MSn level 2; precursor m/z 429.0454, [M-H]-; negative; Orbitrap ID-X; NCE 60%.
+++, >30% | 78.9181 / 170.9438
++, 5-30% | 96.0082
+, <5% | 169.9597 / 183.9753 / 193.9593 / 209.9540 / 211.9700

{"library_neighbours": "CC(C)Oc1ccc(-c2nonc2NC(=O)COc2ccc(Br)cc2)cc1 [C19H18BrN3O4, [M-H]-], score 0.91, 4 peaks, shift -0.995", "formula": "C20H19BrN2O4", "smiles": "COC(=O)C(Cc1c[nH]c2ccccc12)NC(=O)COc1ccc(Br)cc1"}
